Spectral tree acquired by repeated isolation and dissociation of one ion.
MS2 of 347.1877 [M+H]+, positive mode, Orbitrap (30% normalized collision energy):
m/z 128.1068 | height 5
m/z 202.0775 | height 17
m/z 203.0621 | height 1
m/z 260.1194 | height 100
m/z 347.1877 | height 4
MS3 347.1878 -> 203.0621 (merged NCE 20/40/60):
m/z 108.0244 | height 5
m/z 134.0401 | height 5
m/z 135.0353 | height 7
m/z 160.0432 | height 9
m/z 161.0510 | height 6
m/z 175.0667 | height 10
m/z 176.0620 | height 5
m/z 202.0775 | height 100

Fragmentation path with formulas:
C18H24FN4O2+ -(C7H16N2O)-> C11H8FN2O+
1. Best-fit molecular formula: C18H23FN4O2
2. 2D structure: Cc1nc2cc(F)cc(C(=O)NC(C)CN3CCOCC3)c2nc1C
